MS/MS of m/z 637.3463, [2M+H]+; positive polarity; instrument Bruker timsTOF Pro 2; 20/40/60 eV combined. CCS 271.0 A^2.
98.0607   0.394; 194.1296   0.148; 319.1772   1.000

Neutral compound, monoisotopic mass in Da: 318.1692. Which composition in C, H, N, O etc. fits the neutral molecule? C16H22N4O3. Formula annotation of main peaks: 319.1772 C16H23N4O3+, 194.1296 C10H16N3O+, 98.0607 C5H8NO+. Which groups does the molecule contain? amide; lactam; piperidine. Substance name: 5-[4-(5-cyclopropyl-1,2,4-oxadiazol-3-yl)piperidine-1-carbonyl]-1-methylpyrrolidin-2-one. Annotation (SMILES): CN1C(=O)CCC1C(=O)N1CCC(c2noc(C3CC3)n2)CC1.
